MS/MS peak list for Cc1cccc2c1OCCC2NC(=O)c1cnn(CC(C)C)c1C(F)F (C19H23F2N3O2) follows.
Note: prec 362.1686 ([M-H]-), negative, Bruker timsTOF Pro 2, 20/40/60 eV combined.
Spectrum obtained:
(106.0659 68)|(107.0494 49)|(117.0270 25)|(132.0453 85)|(133.0289 51)|(133.0774 108)|(134.0614 51)|(138.0102 109)|(148.0873 26)|(153.0812 31)|(173.0889 383)|(240.0571 24)|(294.1224 54)|(314.1226 21)|(334.1378 209)|(362.1677 999)
CCS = 202.2
